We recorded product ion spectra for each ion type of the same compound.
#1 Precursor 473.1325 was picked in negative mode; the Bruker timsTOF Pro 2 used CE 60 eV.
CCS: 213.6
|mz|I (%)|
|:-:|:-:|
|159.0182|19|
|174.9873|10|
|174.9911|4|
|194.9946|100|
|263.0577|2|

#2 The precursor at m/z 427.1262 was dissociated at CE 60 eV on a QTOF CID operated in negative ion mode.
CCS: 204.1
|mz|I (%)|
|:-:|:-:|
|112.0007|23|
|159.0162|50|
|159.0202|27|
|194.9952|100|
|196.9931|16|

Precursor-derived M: 428.1343 from 473.1325 as [M+HCOO]-; 428.1335 from 427.1262 as [M-H]-.
{"formula": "C18H20ClF3N6O", "fragments": "from the [M+HCOO]- precursor, 194.9946 C6H3ClF3N2-, 174.9873 C6H2ClF2N2-, 159.0182 C6H2F3N2-", "smiles": "O=C(NCc1nnc2n1CCC2)C1CCN(c2ncc(C(F)(F)F)cc2Cl)CC1"}
